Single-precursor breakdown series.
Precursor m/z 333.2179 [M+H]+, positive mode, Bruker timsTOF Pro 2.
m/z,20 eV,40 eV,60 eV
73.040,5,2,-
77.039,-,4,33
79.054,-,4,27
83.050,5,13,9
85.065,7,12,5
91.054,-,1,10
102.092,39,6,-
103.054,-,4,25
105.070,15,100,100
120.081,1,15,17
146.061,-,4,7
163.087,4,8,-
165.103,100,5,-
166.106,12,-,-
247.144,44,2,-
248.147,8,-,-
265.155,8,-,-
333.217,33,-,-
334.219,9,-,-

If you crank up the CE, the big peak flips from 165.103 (C9H13N2O+) to 105.070 (C8H9+).
- Chemical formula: C19H28N2O3
- SMILES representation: CC1(NC(=O)NCc2cccc(COC3CCCC3)c2)CCOC1
